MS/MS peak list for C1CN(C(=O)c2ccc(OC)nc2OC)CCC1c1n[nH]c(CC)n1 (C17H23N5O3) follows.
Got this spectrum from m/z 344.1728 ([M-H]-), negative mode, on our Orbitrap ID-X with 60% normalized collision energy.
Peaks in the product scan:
41.9980 100
81.0213 23
83.0132 11
94.0291 7
109.0162 40
122.0240 15
123.0318 31
124.0395 25
125.0110 7
135.0794 17
137.0110 19
150.0188 22
150.1028 80
162.1026 23
165.0296 12
167.0453 13
175.0502 11
177.1135 8
191.0451 21
344.1712 7
